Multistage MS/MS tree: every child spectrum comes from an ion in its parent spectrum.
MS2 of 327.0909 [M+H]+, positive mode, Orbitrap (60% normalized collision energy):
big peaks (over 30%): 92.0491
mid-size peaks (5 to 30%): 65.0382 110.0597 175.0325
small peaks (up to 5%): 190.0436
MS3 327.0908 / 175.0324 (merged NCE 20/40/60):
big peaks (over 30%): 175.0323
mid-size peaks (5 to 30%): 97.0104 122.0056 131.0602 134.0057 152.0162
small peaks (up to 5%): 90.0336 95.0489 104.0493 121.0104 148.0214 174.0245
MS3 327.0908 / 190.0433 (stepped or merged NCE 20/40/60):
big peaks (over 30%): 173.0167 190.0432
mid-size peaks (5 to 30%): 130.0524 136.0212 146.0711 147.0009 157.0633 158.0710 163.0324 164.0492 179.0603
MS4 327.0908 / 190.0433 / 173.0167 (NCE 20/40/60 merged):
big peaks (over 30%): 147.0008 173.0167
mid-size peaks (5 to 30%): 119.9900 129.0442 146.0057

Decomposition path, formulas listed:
C16H15N4O2S+, minus C7H8N2O2 gives C9H7N2S+
C16H15N4O2S+, minus C7H7NO2 gives C9H8N3S+, minus H3N gives C9H5N2S+
FORMULA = C16H14N4O2S
SMILES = O=C(NCc1nccnc1-c1cccs1)OCc1cccnc1
